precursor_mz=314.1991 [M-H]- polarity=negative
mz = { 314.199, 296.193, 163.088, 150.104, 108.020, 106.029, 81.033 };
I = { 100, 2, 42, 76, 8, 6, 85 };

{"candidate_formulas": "C17H25N5O (+1.5 ppm), C17H33NS2 (+3.0 ppm), C15H30N3O2P (-3.8 ppm), C14H29N5OS (-9.2 ppm); 10 CHNOPSFCl formulas within 10 ppm", "formula": "C17H25N5O", "fragments": "163.088 C9H11N2O-; 150.104 C8H12N3-; 108.020 C4H2N3O-; 81.033 C5H5O-", "groups": "nitrile; urea; pyrazole", "smiles": "C1(C#N)CCC(CNC(=O)Nc2cnn(C(C)C3CC3)c2)CC1", "name": "1-[(4-cyanocyclohexyl)methyl]-3-[1-(1-cyclopropylethyl)-1H-pyrazol-4-yl]urea", "instrument": "Bruker timsTOF Pro 2", "collision_energy": "20/40/60 eV combined", "ccs": "189.7"}
